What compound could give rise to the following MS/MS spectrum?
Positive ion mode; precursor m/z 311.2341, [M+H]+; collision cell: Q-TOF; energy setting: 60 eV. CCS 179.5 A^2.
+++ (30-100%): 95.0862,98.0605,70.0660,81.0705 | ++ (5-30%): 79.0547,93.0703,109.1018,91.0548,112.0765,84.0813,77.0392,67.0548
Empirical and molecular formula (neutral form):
C17H30N2O3
In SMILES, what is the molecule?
O=C(NCC1COCCO1)N1CCCC1CC1CCCCC1
